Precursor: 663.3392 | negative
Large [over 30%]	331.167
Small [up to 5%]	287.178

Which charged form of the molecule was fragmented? [2M-H]-
MONOISOTOPIC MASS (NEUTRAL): 332.1736
State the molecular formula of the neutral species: C18H24N2O4
Assign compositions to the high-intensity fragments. 331.167 C18H23N2O4-
Identify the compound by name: 5-(6-methoxy-2,3,4,5-tetrahydro-1H-3-benzazepine-3-carbonyl)piperidine-2-carboxylic acid
SMILES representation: COc1cccc2c1CCN(C(=O)C1CCC(C(=O)O)NC1)CC2
Which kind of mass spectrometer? Bruker timsTOF Pro 2
Energy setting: 40 eV
CCS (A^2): 255.4
